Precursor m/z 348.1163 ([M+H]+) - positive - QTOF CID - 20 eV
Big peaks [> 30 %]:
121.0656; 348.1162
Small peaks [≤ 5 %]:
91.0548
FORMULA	C17H15F2N3O3
SMILES	c1(OC)cccc(CNc2nnc(-c3cccc(OC(F)F)c3)o2)c1
